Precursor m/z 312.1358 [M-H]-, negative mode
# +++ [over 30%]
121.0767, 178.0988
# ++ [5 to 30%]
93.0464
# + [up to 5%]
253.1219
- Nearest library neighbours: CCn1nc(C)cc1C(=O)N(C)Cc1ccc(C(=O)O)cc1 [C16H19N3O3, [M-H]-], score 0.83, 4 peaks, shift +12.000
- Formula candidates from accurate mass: C17H19N3O3 (+1.4 ppm), C15H16FN7 (-6.5 ppm), C11H24ClN3O5 (+8.4 ppm), C13H15N9O (+10.0 ppm); 35 CHNOPSFCl formulas within 10 ppm
- What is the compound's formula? C17H19N3O3
- Which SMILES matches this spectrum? n1cnc(C(C)C)c(C(=O)N(C)Cc2ccc(C(=O)O)cc2)c1
- Instrument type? Bruker timsTOF Pro 2
- Which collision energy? 40 eV
- CCS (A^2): 186.1
